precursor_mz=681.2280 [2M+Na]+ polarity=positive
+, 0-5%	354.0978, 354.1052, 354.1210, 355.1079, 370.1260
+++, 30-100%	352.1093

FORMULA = C17H19N3O2S
RDBE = 10
INSTRUMENT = Bruker timsTOF Pro 2
COLLISION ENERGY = 20 eV
CCS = 256.0
